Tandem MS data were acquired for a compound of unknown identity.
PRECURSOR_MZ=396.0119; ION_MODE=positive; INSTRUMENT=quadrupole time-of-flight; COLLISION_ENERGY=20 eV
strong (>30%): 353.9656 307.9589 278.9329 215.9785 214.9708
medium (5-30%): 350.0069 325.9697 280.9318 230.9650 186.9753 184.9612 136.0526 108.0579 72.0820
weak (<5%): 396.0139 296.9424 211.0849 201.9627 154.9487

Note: [M+H]+ assumed; M = 396.0119 - 1.0073 = 395.0046 Da.
The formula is C13H18BrNO6S (+2.0 ppm, RDBE 5).
Annotated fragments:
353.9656 C10H13BrNO6S+, loss of propene (C3H6)
350.0069 C12H17BrNO4S+, loss of formic acid (or H2O + CO) (CH2O2)
325.9697 C9H13BrNO5S+, loss of C4H6O
307.9589 C9H11BrNO4S+, loss of C4H8O2
278.9329 C8H8BrO4S+, loss of C5H11NO2
215.9785 C8H9BrO2+, loss of C5H10NO4S
214.9708 C8H8BrO2+, loss of C5H11NO4S
186.9753 C7H8BrO+, loss of C6H11NO5S
72.0820 C4H10N+, loss of C9H9BrO6S
Explained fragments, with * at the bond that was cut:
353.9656 *N(CC(=O)O)S(=O)(=O)c1cc(OC)c(Br)cc1OC
350.0069 *CN(C(C)C)S(=O)(=O)c1cc(OC)c(Br)cc1OC
307.9589 *CN(*)S(=O)(=O)c1cc(OC)c(Br)cc1OC
278.9329 *S(=O)(=O)c1cc(OC)c(Br)cc1OC
Compound: 2-[N-(propan-2-yl)-4-bromo-2,5-dimethoxybenzenesulfonamido]acetic acid. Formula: C13H18BrNO6S. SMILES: COc1cc(S(=O)(=O)N(CC(=O)O)C(C)C)c(OC)cc1Br.
